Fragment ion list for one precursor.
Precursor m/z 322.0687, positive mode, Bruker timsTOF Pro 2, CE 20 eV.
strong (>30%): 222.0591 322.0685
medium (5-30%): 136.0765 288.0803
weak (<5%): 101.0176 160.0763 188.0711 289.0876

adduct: [M+H]+
formula: C14H15N3O2S2
smiles: s1c(C)nnc1SC1CCN(c2ccccc2OC)C1=O
name: 1-(2-methoxyphenyl)-3-[(5-methyl-1,3,4-thiadiazol-2-yl)sulfanyl]pyrrolidin-2-one
